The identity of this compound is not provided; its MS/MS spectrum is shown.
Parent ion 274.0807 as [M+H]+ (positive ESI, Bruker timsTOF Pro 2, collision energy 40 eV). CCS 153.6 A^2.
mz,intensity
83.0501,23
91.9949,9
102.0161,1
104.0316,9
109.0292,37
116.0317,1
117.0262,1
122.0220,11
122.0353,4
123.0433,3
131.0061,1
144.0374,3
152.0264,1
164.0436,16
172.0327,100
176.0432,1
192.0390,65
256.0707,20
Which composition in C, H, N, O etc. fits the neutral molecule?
C11H10F3N3O2
Structure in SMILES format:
Cc1occc1C(=O)Nc1cc(C(F)(F)F)n(C)n1
What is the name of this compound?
2-methyl-N-[1-methyl-5-(trifluoromethyl)-1H-pyrazol-3-yl]furan-3-carboxamide
